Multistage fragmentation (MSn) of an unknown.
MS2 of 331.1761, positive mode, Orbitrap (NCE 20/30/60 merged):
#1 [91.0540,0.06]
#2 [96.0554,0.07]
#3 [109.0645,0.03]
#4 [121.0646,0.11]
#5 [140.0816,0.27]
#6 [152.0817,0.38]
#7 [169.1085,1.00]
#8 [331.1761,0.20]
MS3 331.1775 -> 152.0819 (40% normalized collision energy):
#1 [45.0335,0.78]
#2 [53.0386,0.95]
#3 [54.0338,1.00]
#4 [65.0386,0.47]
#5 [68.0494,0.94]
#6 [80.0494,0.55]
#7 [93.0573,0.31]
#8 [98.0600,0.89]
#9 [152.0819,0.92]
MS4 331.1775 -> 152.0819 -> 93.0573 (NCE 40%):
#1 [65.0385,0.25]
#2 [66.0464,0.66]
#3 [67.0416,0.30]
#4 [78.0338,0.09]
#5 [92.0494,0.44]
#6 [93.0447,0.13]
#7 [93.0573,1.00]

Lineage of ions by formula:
C17H23N4O3+ -(C10H13NO2)-> C7H10N3O+
Adduct: [M+H]+
Formula: C17H22N4O3
Smiles: COc1ccccc1CCC(=O)NCc1nnc2n1CCOCC2
